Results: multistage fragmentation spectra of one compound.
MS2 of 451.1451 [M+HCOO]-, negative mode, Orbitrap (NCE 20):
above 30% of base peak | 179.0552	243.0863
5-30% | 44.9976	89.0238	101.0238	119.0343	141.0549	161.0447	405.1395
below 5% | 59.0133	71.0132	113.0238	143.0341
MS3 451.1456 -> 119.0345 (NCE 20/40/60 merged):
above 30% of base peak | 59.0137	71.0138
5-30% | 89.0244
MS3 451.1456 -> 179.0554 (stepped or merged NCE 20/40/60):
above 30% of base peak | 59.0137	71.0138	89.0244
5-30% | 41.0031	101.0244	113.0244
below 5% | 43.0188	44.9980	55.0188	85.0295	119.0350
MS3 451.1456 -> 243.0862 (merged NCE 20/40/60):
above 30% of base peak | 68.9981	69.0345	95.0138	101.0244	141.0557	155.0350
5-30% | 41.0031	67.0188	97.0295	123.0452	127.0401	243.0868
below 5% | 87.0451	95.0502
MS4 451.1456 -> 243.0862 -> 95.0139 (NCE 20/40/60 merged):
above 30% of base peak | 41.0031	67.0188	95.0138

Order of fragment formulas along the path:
C18H27O13- -(C14H20O9)-> C4H7O4-
C18H27O13- -(C12H16O7)-> C6H11O6-
C18H27O13- -(C7H12O7)-> C11H15O6- -(C6H12O4)-> C5H3O2-
- Anyone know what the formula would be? C17H26O11
- Best-matching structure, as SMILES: COC(=O)C1=COC(OC2OC(CO)C(O)C(O)C2O)C2C(C)OC(O)CC12
- Compound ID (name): Morroniside
- Taxonomic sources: Lonicera tatarica, Lonicera japonica, Cornus officinalis and others
